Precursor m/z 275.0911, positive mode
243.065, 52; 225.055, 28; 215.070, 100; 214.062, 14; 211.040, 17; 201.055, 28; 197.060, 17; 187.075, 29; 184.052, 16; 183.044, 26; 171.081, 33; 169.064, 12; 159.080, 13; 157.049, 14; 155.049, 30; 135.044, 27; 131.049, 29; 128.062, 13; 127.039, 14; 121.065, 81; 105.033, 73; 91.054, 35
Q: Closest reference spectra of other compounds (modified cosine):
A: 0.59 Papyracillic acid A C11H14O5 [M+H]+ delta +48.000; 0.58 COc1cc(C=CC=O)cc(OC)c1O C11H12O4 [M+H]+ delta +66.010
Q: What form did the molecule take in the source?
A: [M+H]+
Q: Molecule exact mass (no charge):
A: 274.0841
Q: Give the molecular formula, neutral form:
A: C15H14O5
Q: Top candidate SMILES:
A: C1(OC)=CC(=O)OC1=C(OC)C1OC1c1ccccc1
Q: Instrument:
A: Orbitrap ID-X
Q: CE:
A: NCE 30%
